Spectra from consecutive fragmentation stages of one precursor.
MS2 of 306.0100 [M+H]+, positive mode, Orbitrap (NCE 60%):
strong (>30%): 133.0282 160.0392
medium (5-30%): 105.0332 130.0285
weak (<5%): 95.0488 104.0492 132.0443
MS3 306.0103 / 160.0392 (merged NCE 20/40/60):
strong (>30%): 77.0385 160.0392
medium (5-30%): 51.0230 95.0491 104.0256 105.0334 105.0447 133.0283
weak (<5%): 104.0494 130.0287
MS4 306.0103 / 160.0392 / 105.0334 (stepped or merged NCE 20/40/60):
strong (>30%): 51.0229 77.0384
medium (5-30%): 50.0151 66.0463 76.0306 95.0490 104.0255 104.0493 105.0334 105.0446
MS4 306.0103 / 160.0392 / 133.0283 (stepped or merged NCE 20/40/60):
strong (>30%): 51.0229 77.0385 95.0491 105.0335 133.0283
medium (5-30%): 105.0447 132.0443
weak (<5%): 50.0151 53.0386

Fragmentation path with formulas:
C13H9ClN3O2S+, minus C4H3ClN2S gives C9H6NO2+, minus C2HNO gives C7H5O+
C13H9ClN3O2S+, minus C4H3ClN2S gives C9H6NO2+, minus CHN gives C8H5O2+
Candidate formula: C13H8ClN3O2S
2D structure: O=C1c2ccccc2C(=O)N1CSc1ccc(Cl)nn1
Which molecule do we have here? 2-{[(6-chloro-3-pyridazinyl)sulfanyl]methyl}-1H-isoindole-1,3(2H)-dione
